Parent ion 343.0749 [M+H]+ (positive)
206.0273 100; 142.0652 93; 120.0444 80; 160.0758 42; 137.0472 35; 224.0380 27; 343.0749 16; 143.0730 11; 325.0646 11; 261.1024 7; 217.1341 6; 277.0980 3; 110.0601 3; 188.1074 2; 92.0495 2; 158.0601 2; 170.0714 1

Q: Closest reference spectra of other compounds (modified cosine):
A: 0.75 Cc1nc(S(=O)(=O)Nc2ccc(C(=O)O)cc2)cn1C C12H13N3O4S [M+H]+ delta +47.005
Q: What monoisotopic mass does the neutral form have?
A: 342.0674
Q: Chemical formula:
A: C17H14N2O4S
Q: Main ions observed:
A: 206.0273 C10H8NO2S+, 142.0652 C10H8N+, 120.0444 C7H6NO+
Q: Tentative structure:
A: Cc1cc(S(=O)(=O)Nc2cccc(C(=O)O)c2)c2ncccc2c1
Q: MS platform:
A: Orbitrap ID-X
Q: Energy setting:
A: NCE 30
